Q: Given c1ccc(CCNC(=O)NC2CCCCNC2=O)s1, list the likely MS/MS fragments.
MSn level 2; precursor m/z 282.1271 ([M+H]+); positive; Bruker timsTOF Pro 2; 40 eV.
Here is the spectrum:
84.081 ... 100% "C5H10N+"; 101.108 ... 3% "C5H13N2+"; 111.027 ... 7% "C6H7S+"; 111.091 ... 2% "C6H11N2+"; 129.103 ... 31% "C6H13N2O+"; 155.083 ... 5%
CCS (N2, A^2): 237.3
